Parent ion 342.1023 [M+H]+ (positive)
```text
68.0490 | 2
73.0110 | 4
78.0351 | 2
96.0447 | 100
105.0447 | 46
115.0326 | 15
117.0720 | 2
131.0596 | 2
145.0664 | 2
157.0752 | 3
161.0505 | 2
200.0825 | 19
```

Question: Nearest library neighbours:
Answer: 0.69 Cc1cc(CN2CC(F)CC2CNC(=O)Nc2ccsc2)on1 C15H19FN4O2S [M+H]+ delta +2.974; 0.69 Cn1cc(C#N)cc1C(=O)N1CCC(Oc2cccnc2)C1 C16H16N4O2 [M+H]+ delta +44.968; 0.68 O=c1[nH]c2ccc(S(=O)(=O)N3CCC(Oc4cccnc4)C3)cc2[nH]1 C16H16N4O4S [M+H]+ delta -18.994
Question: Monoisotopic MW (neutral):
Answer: 341.0946
Question: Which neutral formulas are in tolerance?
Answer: C10H14F3N5O5 (+0.9 ppm), C16H15N5O2S (+1.1 ppm), C12H21Cl2F4NO (+4.1 ppm), C9H19ClF3N3O5 (-4.4 ppm); 79 CHNOPSFCl formulas within 10 ppm
Question: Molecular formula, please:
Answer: C16H15N5O2S
Question: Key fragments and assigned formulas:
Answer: 200.0825 C11H10N3O+; 115.0326 C4H7N2S+; 105.0447 C6H5N2+
Question: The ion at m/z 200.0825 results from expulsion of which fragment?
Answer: C5H6N2OS
Question: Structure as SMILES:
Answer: Cc1cnc(NC(=O)Cc2c(C)nc(-c3ccccn3)[nH]c2=O)s1
Question: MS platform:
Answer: Bruker timsTOF Pro 2
Question: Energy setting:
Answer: 60 eV
Question: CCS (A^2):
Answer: 179.7
